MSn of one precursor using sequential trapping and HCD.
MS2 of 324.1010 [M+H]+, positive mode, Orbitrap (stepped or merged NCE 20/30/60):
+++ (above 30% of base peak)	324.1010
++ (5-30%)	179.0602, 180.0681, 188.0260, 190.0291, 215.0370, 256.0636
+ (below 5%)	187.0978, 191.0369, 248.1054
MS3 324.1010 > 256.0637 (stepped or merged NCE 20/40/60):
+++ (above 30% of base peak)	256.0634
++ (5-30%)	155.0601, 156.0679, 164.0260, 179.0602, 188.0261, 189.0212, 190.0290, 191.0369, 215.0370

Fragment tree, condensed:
C17H15ClN5+ -(C3H4N2)-> C14H11ClN3+
Q: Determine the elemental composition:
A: C17H14ClN5
Q: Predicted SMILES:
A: Cc1cc(-n2ccnc2)n2nc(C)c(-c3ccc(Cl)cc3)c2n1
